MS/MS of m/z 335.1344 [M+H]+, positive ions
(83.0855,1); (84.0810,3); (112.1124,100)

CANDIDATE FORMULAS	C16H25ClFO2P (+1.9 ppm), C16H19FN4OS (+2.3 ppm), C9H23ClN4O7 (+4.8 ppm), C13H17F3N4O3 (+5.5 ppm); 63 CHNOPSFCl formulas within 10 ppm
FORMULA	C16H19FN4OS
FRAGMENTS	112.1124 C7H14N+; 84.0810 C5H10N+
GROUPS	amide, tertiary amine, benzene ring, aryl fluoride
SMILES	O=C(Nc1ccc(F)cc1)c1nnc(CN2CCCCCC2)s1
INSTRUMENT	Bruker timsTOF Pro 2
COLLISION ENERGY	60 eV
CCS	186.6
